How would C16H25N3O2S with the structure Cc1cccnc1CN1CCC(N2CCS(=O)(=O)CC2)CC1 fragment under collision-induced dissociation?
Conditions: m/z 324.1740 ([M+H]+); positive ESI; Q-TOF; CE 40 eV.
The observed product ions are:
-----
79.0552[4%]
82.0662[2%]
83.0735[5%]
106.0657[59%]
108.0812[3%]
131.0743[2%]
132.0810[4%]
135.0923[49%]
144.0820[3%]
146.0972[10%]
147.0930[10%]
148.1134[5%]
158.0969[15%]
160.1001[5%]
160.1128[9%]
161.1074[3%]
172.1126[3%]
174.1159[2%]
187.1241[4%]
189.1396[100%]
-----
CCS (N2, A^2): 180.3
